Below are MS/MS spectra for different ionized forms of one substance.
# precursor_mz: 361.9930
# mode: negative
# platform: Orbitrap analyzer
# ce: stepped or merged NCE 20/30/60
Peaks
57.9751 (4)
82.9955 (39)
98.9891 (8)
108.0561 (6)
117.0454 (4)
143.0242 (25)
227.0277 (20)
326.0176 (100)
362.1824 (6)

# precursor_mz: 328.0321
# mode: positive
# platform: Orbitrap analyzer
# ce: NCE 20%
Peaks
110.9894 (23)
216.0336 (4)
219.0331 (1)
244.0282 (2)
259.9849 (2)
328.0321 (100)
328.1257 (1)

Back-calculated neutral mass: 327.0236 from 361.9930 as [M+Cl]-, 327.0248 from 328.0321 as [M+H]+.
- Candidate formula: C14H9N5OS2
- Assigned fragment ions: from the [M+H]+ precursor, 216.0336 C9H6N5S+, 110.9894 C5H3OS+
- Compound: N-[4-([1,2,4]triazolo[3,4-b][1,3,4]thiadiazol-6-yl)phenyl]thiophene-2-carboxamide
- Top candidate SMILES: O=C(Nc1ccc(-c2nn3cnnc3s2)cc1)c1cccs1
